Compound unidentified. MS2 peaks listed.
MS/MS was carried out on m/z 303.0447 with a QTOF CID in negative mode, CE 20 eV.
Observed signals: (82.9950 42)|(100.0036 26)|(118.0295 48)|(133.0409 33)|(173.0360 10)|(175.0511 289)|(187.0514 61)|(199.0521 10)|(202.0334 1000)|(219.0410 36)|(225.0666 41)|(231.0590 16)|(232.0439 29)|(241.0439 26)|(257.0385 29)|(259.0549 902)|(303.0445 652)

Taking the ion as [M-H]-, the neutral mass is 303.0447 + 1.0073 = 304.0520 Da.
Of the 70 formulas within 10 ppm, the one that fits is C14H12N2O4S (+0.7 ppm, RDBE 10).
Interpreting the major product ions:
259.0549 C13H11N2O2S-, loss of carbon dioxide (CO2)
219.0410 C10H7N2O4-, loss of C4H4S
202.0334 C11H8NOS-, loss of C3H3NO3
187.0514 C10H7N2O2-, loss of C4H4O2S
175.0511 C9H7N2O2-, loss of C5H4O2S
133.0409 C7H5N2O-, loss of C7H6O3S
118.0295 C7H4NO-, loss of C7H7NO3S
82.9950 C4H3S-, loss of C10H8N2O4
The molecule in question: 2-{[4-(thiophene-2-amido)phenyl]formamido}acetic acid (C14H12N2O4S), SMILES c1cc(C(=O)NCC(=O)O)ccc1NC(=O)c1cccs1.
